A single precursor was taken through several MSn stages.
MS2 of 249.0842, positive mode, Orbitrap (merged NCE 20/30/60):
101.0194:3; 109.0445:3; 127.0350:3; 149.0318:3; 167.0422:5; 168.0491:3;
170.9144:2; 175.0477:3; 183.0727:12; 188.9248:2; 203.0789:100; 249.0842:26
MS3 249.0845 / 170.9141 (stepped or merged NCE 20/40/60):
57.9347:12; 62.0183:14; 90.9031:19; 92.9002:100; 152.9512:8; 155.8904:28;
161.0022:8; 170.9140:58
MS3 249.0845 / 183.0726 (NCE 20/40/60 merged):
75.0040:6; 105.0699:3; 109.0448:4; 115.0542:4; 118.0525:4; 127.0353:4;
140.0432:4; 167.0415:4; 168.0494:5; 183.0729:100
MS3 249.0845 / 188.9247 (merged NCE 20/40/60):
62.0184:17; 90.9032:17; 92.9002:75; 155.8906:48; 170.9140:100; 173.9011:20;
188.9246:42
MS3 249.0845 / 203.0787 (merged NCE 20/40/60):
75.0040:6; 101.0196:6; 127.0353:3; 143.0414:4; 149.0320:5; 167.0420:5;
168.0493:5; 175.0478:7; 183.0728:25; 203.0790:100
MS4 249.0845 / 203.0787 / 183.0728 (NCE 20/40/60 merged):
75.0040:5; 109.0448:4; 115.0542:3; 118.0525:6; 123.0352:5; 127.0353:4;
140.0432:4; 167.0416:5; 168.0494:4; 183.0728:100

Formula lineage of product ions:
C10H12F3N2O2+, minus CH3FO2 gives C9H9F2N2+
C10H12F3N2O2+, minus CH2O2 gives C9H10F3N2+, minus FH gives C9H9F2N2+
ADDUCT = [M+H]+
FORMULA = C10H11F3N2O2
SMILES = n1c(C(F)(F)F)cc(C2CC2)n1C(C)C(=O)O
